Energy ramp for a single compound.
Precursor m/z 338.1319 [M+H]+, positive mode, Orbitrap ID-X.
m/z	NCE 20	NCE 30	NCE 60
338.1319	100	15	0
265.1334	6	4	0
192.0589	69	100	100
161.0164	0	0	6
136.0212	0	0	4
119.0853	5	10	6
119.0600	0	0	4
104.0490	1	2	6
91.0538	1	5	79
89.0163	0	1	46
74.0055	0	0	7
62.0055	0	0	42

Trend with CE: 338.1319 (C19H20N3OS+) dominant early, 192.0589 (C9H10N3S+) dominant late.
Main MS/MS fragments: 192.0589 C9H10N3S+, 119.0853 C9H11+, 91.0538 C7H7+
Top-ranked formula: C19H19N3OS
2D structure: CCC(C(=O)N(C)c1nnc(-c2ccccc2)s1)c1ccccc1
